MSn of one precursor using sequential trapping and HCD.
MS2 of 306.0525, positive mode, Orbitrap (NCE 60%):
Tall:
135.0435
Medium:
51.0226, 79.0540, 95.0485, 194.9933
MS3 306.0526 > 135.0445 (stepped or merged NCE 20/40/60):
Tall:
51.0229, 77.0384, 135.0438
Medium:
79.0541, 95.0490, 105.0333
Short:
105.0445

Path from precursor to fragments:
C15H13ClNO4+ -(C7H6ClNO2)-> C8H7O2+
{"adduct": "[M+H]+", "formula": "C15H12ClNO4", "smiles": "O=C(O)c1cc(NCc2ccc3c(c2)OCO3)ccc1Cl", "name": "5-[(1,3-benzodioxol-5-ylmethyl)amino]-2-chlorobenzoic acid"}
